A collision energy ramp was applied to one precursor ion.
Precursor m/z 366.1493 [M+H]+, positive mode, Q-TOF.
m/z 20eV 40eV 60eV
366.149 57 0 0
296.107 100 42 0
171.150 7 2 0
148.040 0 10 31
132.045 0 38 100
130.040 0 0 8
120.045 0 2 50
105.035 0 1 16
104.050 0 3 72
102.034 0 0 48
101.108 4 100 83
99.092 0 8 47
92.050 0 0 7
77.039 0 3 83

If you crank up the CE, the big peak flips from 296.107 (C13H18N3O3S+) to 132.045 (C8H6NO+).
Q: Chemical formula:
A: C17H23N3O4S
Q: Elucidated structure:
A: C(C)(C)C(=O)N1CCCN(S(=O)(=O)Cc2noc3ccccc23)CC1
Q: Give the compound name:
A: 1-{4-[(1,2-benzoxazol-3-yl)methanesulfonyl]-1,4-diazepan-1-yl}-2-methylpropan-1-one
